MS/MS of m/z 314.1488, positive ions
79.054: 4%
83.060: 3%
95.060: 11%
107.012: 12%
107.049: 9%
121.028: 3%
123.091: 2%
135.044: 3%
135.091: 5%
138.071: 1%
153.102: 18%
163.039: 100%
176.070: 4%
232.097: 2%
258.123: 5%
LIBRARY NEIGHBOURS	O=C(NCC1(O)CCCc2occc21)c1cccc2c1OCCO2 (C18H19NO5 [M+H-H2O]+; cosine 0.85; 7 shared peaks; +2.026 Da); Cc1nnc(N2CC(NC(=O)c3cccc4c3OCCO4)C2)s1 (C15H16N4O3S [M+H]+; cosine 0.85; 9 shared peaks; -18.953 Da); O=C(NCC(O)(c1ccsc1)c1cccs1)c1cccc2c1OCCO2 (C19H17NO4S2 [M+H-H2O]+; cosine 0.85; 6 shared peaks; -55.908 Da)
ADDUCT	[M+H]+
FORMULA	C17H19N3O3
FRAGMENTS	163.039 C9H7O3+, 135.091 C8H11N2+, 107.049 C7H7O+, 107.012 C6H3O2+, 95.060 C5H7N2+
SMILES	Cc1cnn(CC2CN(C(=O)c3cccc4c3OCCO4)C2)c1
INSTRUMENT	Orbitrap ID-X
COLLISION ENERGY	NCE 60%
